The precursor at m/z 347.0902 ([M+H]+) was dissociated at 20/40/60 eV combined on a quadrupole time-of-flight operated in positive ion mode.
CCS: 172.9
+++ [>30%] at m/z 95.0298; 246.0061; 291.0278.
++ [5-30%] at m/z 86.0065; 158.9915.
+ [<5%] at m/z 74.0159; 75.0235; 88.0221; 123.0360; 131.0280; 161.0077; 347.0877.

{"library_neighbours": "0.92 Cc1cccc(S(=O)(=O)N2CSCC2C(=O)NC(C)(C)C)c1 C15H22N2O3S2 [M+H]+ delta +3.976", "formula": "C14H19FN2O3S2", "fragments": "291.0278 C10H12FN2O3S2+, 246.0061 C9H9FNO2S2+, 95.0298 C6H4F+", "smiles": "CC(C)(C)NC(=O)C1CSCN1S(=O)(=O)c1cccc(F)c1"}
